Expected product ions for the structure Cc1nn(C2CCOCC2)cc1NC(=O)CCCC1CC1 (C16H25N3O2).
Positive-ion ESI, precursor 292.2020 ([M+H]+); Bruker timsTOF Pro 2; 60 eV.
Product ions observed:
77.0398 7 C6H5+
81.0456 86 C4H5N2+
83.0612 9 C4H7N2+
91.0565 6
93.0464 12 C5H5N2+
95.0611 6 C5H7N2+
96.0567 100 C4H6N3+
97.0643 8 C6H9O+
98.0721 22 C4H8N3+
110.0723 32 C5H8N3+
123.0579 4
124.0506 7 C5H6N3O+
124.0641 17
137.0706 6 C7H9N2O+
163.0855 7 C9H11N2O+
177.1014 6 C10H13N2O+
Collision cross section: 181.1
